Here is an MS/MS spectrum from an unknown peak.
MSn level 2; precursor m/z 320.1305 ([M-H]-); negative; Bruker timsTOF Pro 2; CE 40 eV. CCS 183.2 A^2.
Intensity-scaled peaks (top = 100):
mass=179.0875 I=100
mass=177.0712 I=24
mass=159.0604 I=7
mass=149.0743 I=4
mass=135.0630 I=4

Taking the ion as [M-H]-, the neutral mass is 320.1305 + 1.0073 = 321.1378 Da.
The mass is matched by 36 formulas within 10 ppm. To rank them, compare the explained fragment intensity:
C18H21F2NS +4.7 ppm, 100%
C10H17F2N7O3 +5.2 ppm, 100%
C17H20FNO4 +0.4 ppm, 97%
Explained-intensity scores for C17H20FNO4 and C18H21F2NS are indistinguishable; the molecular formula is C17H20FNO4 (+0.4 ppm, RDBE 8).
Annotated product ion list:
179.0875 C11H12FO-, loss of C6H7NO3
159.0604 C11H8F-, loss of C6H11NO4
149.0743 C10H10F-, loss of C7H9NO4
Each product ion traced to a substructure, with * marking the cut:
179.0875 *C1(c2cccc(F)c2)CCOCC1
This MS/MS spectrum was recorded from O=C(O)C1CCN(C(=O)C2(c3cccc(F)c3)CCOCC2)C1, which has the formula C17H20FNO4.
